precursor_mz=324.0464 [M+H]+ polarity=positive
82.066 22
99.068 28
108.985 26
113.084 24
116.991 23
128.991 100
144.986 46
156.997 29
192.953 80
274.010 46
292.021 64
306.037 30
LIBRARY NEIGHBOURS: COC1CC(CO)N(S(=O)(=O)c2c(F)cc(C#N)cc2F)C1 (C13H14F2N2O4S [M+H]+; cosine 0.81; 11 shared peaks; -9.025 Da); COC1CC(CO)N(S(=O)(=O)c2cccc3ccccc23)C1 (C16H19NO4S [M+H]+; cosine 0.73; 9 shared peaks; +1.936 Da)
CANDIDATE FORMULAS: C12H15ClFNO4S (-1.0 ppm), C9H13ClF3NO6 (+2.4 ppm), C8H16F2NO6PS (-4.0 ppm), C8H14ClF3N3O3P (-6.9 ppm), C7H13Cl2F2N5O3 (+8.6 ppm); 88 CHNOPSFCl formulas within 10 ppm
FORMULA: C12H15ClFNO4S
SMILES: COC1CC(CO)N(S(=O)(=O)c2ccc(F)cc2Cl)C1
INSTRUMENT: Bruker timsTOF Pro 2
COLLISION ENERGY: stepped 20/40/60 eV
CCS: 158.9
